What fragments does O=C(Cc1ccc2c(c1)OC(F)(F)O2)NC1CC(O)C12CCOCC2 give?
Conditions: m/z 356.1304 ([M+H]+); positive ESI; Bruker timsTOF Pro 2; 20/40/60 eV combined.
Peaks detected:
Mz 77.039 Int 26
Mz 79.055 Int 13
Mz 91.055 Int 11
Mz 93.070 Int 25
Mz 95.086 Int 15
Mz 96.081 Int 13
Mz 97.065 Int 7
Mz 105.034 Int 17
Mz 105.070 Int 30
Mz 110.097 Int 5
Mz 122.097 Int 23
Mz 123.081 Int 44
Mz 140.107 Int 70
Mz 171.026 Int 100
Mz 216.047 Int 23
Mz 308.110 Int 7
Mz 336.124 Int 61
Mz 338.120 Int 24
Mz 356.131 Int 58
Collision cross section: 178.7
